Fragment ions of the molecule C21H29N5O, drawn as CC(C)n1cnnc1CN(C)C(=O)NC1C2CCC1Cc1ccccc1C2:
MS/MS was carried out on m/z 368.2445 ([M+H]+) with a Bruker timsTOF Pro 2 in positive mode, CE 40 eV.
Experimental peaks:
{70.0406 -- 36 | 112.0874 -- 100 | 113.0834 -- 26 | 155.1295 -- 27}
